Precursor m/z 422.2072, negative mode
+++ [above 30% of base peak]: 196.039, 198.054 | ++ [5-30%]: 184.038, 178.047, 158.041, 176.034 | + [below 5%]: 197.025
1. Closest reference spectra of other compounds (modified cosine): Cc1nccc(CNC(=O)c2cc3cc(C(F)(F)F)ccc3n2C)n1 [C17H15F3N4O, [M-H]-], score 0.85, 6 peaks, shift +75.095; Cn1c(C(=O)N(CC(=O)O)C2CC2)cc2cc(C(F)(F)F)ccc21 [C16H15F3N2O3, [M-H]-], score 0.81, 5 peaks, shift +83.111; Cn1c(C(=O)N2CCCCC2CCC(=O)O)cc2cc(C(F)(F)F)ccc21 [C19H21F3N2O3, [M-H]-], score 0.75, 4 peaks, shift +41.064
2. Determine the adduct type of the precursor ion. [M-H]-
3. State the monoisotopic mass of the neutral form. 423.2134
4. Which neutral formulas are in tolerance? C22H31F2N3OS (-2.6 ppm), C22H28F3N3O2 (+2.6 ppm), C14H27F6N7O (-8.6 ppm); 94 CHNOPSFCl formulas within 10 ppm
5. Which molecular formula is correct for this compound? C22H28F3N3O2
6. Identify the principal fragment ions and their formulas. 198.054 C10H7F3N-; 196.039 C10H5F3N-; 184.038 C9H5F3N-; 178.047 C10H6F2N-; 158.041 C10H5FN-
7. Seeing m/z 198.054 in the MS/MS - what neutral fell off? C12H20N2O2
8. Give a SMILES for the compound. CCC(CC)C(=O)N1CCC(NC(=O)c2cc3cc(C(F)(F)F)ccc3n2C)CC1
9. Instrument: Bruker timsTOF Pro 2
10. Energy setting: 60 eV
11. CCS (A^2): 218.2
